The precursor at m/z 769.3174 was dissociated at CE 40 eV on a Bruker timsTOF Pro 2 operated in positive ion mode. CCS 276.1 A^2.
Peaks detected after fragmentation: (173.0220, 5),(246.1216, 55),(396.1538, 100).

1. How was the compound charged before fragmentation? [2M+Na]+
2. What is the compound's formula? C19H23N3O5
3. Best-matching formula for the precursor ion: C38H46N6NaO10+
4. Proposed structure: C1CCC(c2nnc(C3CCCO3)o2)N(C(=O)c2ccc(OC)cc2O)C1
5. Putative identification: 5-methoxy-2-(2-{5-[(2R)-oxolan-2-yl]-1,3,4-oxadiazol-2-yl}piperidine-1-carbonyl)phenol
